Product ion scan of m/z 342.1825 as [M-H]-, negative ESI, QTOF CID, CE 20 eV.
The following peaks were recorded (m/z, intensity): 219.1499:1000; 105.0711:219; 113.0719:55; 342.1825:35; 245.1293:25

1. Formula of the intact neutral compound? C19H25N3O3
2. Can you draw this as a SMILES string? c1(C)ccccc1CC(C)(C)NC(=O)CNC(=O)NCc1ccco1
